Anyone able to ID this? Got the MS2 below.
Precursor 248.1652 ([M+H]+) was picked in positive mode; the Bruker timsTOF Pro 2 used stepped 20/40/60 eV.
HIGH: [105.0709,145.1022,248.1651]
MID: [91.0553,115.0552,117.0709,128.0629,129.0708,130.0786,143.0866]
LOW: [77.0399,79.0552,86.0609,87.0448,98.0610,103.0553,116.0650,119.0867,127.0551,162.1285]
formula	C15H21NO2
smiles	Cc1ccccc1C1CCCN1CCCC(=O)O
name	4-[2-(2-methylphenyl)pyrrolidin-1-yl]butanoic acid
